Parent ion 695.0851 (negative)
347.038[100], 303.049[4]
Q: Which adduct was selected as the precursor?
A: [2M-H]-
Q: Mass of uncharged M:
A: 348.0450
Q: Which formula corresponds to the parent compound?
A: C12H16N2O6S2
Q: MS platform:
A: Bruker timsTOF Pro 2
Q: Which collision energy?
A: 20 eV
Q: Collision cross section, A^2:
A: 247.3
